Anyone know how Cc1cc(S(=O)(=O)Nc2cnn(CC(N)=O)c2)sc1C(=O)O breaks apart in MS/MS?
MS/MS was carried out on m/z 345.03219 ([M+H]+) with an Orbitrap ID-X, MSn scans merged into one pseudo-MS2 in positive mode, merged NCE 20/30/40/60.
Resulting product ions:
<peaks>
58.02862, 33% (C2H4NO+)
94.03981, 76% (C4H4N3+)
96.00271, 31% (C5H4S+)
111.06621, 92% (C4H7N4+)
139.06101, 52% (C5H7N4O+)
170.95680, 35% (C6H3O2S2+)
300.01091, 64% (C10H10N3O4S2+)
345.03204, 100% (C11H13N4O5S2+)
</peaks>
